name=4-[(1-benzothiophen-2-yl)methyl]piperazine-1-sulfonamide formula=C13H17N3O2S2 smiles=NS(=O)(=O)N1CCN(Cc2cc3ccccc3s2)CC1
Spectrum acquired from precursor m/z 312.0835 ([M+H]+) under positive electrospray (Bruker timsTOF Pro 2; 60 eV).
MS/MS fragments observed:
[68.980, 3]
[77.039, 3] = C6H5+
[103.055, 13]
[115.055, 5]
[121.011, 2]
[147.027, 100] = C9H7S+
